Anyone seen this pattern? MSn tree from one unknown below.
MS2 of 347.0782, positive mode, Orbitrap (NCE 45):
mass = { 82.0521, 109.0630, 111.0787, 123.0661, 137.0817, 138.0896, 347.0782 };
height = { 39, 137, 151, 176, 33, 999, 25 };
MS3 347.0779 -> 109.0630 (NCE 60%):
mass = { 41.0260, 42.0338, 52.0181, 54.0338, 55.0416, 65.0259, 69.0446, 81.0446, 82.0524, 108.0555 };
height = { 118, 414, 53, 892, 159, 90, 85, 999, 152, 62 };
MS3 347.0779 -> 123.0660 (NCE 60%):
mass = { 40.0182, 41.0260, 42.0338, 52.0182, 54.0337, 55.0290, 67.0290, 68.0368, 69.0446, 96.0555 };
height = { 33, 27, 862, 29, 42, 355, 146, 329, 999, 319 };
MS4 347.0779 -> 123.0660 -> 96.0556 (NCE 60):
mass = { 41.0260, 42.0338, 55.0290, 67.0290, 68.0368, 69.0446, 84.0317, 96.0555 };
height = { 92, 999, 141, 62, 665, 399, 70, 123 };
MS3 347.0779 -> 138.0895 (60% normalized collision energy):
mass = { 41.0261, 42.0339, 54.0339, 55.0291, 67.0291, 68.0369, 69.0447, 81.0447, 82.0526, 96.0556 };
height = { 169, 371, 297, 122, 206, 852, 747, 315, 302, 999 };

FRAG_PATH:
C13H14F3N4O2S+ -(C8H7F3NO2S)-> C5H7N3+
C13H14F3N4O2S+ -(C8H7F3O2S)-> C5H7N4+ -(CHN)-> C4H6N3+
C13H14F3N4O2S+ -(C7H4F3O2S)-> C6H10N4+
1. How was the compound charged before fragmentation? [M+H]+
2. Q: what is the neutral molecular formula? C13H13F3N4O2S
3. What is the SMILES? CN(C)c1ncc(NS(=O)(=O)c2cccc(C(F)(F)F)c2)cn1
